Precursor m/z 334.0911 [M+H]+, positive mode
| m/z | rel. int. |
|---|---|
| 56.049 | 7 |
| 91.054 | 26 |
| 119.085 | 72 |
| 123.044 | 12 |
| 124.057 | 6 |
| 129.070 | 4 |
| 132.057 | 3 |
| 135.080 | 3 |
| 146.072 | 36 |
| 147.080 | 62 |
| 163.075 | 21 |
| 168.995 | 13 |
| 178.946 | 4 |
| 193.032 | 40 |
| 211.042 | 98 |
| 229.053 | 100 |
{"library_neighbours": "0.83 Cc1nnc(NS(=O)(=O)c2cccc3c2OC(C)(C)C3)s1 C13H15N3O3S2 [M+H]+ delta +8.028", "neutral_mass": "333.0846", "candidate_formulas": "C10H16N5O6P (0.0 ppm), C11H22Cl2FN3OS (-1.9 ppm), C14H17F2NO4S (-2.4 ppm), C10H20ClNO9 (+3.5 ppm), C20H15NO2S (+4.4 ppm); 38 CHNOPSFCl formulas within 5 ppm", "formula": "C14H17F2NO4S", "fragments": "211.042 C10H11O3S+; 147.080 C10H11O+; 119.085 C9H11+", "diagnostic_ions": "91.054 = benzyl/tropylium", "smiles": "CC1(C)Cc2cccc(S(=O)(=O)N3CC(OC(F)F)C3)c2O1", "instrument": "Orbitrap ID-X", "collision_energy": "30% (normalized)"}
